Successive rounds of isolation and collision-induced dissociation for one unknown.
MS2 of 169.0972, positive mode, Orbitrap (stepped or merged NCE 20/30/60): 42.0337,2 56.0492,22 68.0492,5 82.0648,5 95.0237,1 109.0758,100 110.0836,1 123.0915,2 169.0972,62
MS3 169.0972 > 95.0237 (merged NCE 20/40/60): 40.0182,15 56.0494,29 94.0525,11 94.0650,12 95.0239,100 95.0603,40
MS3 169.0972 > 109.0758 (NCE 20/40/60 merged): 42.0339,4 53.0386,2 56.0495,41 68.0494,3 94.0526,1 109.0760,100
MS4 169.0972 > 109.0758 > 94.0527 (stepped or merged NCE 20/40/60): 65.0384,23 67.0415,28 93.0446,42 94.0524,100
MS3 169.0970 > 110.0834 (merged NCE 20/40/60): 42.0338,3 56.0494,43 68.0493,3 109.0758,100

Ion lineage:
C8H13N2O2+ -(C2H4O2)-> C6H9N2+ -(CH3)-> C5H6N2+
C8H13N2O2+ -(C2H3O2)-> C6H10N2+
Adduct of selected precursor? [M+H]+
Which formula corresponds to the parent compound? C8H12N2O2
Deduced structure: Cc1c(CCC(=O)O)cnn1C
